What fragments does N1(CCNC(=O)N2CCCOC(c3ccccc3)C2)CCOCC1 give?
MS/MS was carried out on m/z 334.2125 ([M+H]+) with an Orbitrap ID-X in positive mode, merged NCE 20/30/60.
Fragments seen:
334.2117  36; 247.1443  75; 205.0862  13; 178.1227  27; 157.0971  100; 134.0963  6; 132.0807  11; 127.0865  14; 121.0284  18; 114.0912  30
105.0696  16; 99.0551  12; 91.0540  7; 70.0649  8; 56.0129  4; 44.0494  4
